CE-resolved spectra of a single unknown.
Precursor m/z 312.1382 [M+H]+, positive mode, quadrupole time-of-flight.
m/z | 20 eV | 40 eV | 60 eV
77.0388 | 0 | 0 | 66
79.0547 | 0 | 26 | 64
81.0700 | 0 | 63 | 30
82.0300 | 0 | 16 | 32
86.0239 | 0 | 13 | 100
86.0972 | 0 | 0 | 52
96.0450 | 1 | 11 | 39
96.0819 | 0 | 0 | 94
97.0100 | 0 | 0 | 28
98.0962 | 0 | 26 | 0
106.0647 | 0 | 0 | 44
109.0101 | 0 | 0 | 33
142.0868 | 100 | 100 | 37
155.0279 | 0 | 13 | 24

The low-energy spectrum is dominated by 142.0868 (C7H12NO2+), the high-energy spectrum by 86.0239 (C3H4NO2+).
fragments	155.0279 C6H7N2OS+, 142.0868 C7H12NO2+, 109.0101 C6H5S+, 106.0647 C7H8N+, 98.0962 C6H12N+, 97.0100 C5H5S+, 96.0819 C6H10N+, 96.0450 C5H6NO+
formula	C14H21N3O3S
smiles	CCC1CN(C(=O)CC(NC(N)=O)c2cccs2)CC1O
name	[3-(3-ethyl-4-hydroxypyrrolidin-1-yl)-3-oxo-1-(thiophen-2-yl)propyl]urea
